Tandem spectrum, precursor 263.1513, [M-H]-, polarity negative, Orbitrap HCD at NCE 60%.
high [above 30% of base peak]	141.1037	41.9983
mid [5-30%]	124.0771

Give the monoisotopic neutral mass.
264.1586
Formulas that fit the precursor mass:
C13H20N4O2 (-0.2 ppm), C13H28OS2 (+1.6 ppm), C8H21ClN8 (+3.1 ppm), C10H21FN4O3 (-4.5 ppm), C12H24O6 (+4.9 ppm)
Which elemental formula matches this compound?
C13H20N4O2
Identify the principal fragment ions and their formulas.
141.1037 C7H13N2O-, 124.0771 C7H10NO-, 41.9983 CNO-
Substructure-indicative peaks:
41.9983 = cyanate
Functional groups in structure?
amide, pyrazole
Inferred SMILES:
Cn1cc(CC(=O)NC2(C(N)=O)CCCCC2)cn1
